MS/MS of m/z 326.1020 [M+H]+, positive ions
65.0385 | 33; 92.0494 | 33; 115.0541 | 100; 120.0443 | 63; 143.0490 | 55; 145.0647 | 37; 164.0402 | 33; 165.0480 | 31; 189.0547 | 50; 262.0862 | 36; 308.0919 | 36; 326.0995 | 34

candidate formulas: C18H15NO5 (-0.9 ppm), C8H19ClF3N5OS (-1.1 ppm), C13H24ClNO2S2 (+3.2 ppm), C9H20ClF3N3O2P (+4.1 ppm), C8H17Cl2N9O (+4.3 ppm); 31 CHNOPSFCl formulas within 5 ppm
formula: C18H15NO5
smiles: CC1(C(=O)Nc2ccccc2C(=O)O)Cc2ccccc2C(=O)O1
instrument: Orbitrap ID-X, MSn scans merged into one pseudo-MS2
collision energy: merged NCE 15/20/40/45/60
